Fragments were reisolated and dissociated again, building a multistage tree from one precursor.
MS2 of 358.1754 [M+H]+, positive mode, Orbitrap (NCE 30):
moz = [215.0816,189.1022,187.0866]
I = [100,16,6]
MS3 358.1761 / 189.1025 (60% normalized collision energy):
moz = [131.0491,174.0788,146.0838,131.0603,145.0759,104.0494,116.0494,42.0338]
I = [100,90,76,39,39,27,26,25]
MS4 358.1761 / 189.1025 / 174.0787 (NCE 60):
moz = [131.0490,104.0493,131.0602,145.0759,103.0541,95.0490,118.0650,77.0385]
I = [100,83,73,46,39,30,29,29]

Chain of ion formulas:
C19H24N3O4+, minus C8H11NO3 gives C11H13N2O+, minus CH3 gives C10H10N2O+
Candidate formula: C19H23N3O4. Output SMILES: COc1ccccc1-c1nn(C)cc1C(=O)NC1CCC(C(=O)O)CC1. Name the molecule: 4-[3-(2-methoxyphenyl)-1-methyl-1H-pyrazole-4-amido]cyclohexane-1-carboxylic acid.
